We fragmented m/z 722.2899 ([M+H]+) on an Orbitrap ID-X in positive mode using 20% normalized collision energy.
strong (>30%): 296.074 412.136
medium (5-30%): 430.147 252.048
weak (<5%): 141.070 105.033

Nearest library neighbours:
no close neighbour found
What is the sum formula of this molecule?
C41H43N3O7S
What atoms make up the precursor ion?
C41H44N3O7S+
Main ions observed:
430.147 C26H24NO3S+; 412.136 C26H22NO2S+; 296.074 C17H14NO2S+; 252.048 C15H10NOS+; 141.070 C11H9+
Name:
Tubacin
Can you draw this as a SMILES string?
O=C(CCCCCCC(=O)Nc1ccc(C2OC(CSc3nc(-c4ccccc4)c(-c4ccccc4)o3)CC(c3ccc(CO)cc3)O2)cc1)NO
